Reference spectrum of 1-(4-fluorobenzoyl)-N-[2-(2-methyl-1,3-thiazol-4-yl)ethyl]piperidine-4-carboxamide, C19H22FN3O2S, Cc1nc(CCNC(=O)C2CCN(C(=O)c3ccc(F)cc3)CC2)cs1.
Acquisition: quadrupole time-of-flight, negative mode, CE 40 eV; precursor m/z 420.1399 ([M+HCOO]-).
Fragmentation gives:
- peak 138.036 999 <C7H5FNO->
- peak 231.099 190
- peak 374.134 137 <C19H21FN3O2S->
- peak 153.047 117
- peak 95.030 116 <C6H4F->
- peak 250.112 102
- peak 235.094 94
- peak 249.106 80
- peak 235.089 72 <C12H12FN2O2->
- peak 231.090 49
